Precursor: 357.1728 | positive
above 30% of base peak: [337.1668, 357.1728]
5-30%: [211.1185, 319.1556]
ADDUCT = [M+H]+
CANDIDATE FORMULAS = C12H21FN10S (0.0 ppm), C16H22F2N4O3 (-1.3 ppm), C15H29FO6S (-3.8 ppm); 30 CHNOPSFCl formulas within 5 ppm
FORMULA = C16H22F2N4O3
SMILES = O=C(Nc1ccn(CC(=O)N2CCOCC2)n1)C1CCC(F)(F)CC1
INSTRUMENT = Orbitrap ID-X
COLLISION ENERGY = NCE 30
